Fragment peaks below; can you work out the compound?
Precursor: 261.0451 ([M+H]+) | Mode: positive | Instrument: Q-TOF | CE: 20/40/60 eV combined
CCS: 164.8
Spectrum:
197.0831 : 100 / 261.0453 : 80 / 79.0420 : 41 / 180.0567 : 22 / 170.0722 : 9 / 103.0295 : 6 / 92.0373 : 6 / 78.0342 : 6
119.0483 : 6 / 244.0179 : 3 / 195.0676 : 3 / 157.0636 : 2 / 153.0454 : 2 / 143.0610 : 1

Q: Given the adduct [M+H]+, what is the neutral mass? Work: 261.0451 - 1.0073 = 260.0378 Da.
Accurate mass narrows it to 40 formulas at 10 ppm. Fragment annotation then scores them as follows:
C11H8N4O2S +3.9 ppm, 97%
C7H13FO7S +4.7 ppm, 49%
C6H6F2N8S -10.0 ppm, 49%
Second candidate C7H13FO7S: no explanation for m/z 79.0420. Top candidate C11H8N4O2S: C5H5N+.
Result: C11H8N4O2S explains the most MS/MS signal at +3.9 ppm, RDBE 10.
Assigned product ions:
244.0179 C11H6N3O2S+, loss of ammonia (H3N)
103.0295 C6H3N2+, loss of C5H6N2O2S
92.0373 C5H4N2+, loss of C6H5N2O2S
79.0420 C5H5N+, loss of C6H4N3O2S
78.0342 C5H4N+, loss of C6H5N3O2S
Product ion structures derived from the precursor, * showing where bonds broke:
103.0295 *c1cc(C#N)ccn1
92.0373 *Nc1cc(*)ccn1
79.0420 *c1cccnc1
78.0342 *c1cccnc1
Confirmed: N#Cc1ccnc(NS(=O)(=O)c2cccnc2)c1 (C11H8N4O2S).
